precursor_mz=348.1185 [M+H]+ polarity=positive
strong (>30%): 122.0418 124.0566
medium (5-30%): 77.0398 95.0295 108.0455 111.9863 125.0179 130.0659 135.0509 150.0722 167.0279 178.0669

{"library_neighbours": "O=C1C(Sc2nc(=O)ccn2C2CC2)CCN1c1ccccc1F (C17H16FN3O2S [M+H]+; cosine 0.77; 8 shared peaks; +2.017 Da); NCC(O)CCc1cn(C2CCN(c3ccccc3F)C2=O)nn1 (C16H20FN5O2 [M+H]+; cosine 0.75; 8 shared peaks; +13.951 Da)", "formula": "C17H18FN3O2S", "groups": "lactam; thioether; benzene ring; pyrimidine; aryl fluoride", "smiles": "CC(C)n1ccc(=O)nc1SC1CCN(c2ccccc2F)C1=O", "name": "2-{[1-(2-fluorophenyl)-2-oxopyrrolidin-3-yl]sulfanyl}-1-(propan-2-yl)-1,4-dihydropyrimidin-4-one", "instrument": "Bruker timsTOF Pro 2", "collision_energy": "60 eV", "ccs": "180.1"}
